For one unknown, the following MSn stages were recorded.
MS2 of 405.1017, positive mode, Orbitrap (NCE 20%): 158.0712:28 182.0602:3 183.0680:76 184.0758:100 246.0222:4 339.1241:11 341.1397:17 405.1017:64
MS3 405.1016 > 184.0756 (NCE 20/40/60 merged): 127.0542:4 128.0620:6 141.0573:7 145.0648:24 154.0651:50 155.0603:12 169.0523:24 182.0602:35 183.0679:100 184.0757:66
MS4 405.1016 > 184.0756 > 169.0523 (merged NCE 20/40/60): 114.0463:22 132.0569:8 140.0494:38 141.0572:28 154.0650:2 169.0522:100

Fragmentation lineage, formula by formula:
C21H17N4O3S+ -(C9H7N3O2S)-> C12H10NO+ -(CH3)-> C11H7NO+
1. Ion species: [M+H]+
2. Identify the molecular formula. C21H16N4O3S
3. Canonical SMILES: c1ccc2c(S(=O)(=O)Nc3cc(-c4ccccc4)[nH]n3)ccc3c2c1C(=O)N3C
